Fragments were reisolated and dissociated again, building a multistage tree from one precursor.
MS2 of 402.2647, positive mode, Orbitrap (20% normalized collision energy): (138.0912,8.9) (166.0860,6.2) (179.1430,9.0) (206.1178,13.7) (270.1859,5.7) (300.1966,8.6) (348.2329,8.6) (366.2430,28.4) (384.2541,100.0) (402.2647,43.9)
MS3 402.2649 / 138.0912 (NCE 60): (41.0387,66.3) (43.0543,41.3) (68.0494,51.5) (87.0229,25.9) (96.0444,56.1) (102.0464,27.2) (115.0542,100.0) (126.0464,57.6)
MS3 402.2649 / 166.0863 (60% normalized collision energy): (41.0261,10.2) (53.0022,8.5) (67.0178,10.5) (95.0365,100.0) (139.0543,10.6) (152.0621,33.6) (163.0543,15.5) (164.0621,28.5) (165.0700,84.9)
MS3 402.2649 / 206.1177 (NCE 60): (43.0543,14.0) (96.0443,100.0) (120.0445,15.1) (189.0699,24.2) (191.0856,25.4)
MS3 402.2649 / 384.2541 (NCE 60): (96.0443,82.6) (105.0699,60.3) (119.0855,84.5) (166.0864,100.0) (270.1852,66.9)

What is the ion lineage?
C24H36NO4+, minus C12H20O2 gives C12H16NO2+
C24H36NO4+, minus H2O gives C24H34NO3+
{"adduct": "[M+H]+", "formula": "C24H35NO4", "class": "Cytochalasans / Aspochalasins", "np_class": "Alkaloids; Pseudoalkaloids; Cytochalasan alkaloids", "smiles": "CC1=CC2C=C(C)C(C)C3C(CC(C)C)NC(=O)C23C(=O)C=CC(O)C(O)CC1", "name": "Aspochalasin D"}
